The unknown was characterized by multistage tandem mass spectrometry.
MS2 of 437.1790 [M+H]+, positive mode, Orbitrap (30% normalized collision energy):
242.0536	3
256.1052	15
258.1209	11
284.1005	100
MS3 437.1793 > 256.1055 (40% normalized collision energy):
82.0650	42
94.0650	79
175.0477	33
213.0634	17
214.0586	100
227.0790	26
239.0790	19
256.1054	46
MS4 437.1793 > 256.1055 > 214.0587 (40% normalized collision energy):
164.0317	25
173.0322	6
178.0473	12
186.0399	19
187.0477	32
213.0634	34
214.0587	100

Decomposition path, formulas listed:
C21H24F3N4O3+ -(C9H11NO3)-> C12H13F3N3+ -(C3H6)-> C9H7F3N3+
{"formula": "C21H23F3N4O3", "smiles": "COc1cccc(NC(=O)N2CCC3CN(c4ccc(C(F)(F)F)cn4)CC32)c1OC", "name": "N-(2,3-dimethoxyphenyl)-5-[5-(trifluoromethyl)pyridin-2-yl]-octahydropyrrolo[3,4-b]pyrrole-1-carboxamide"}
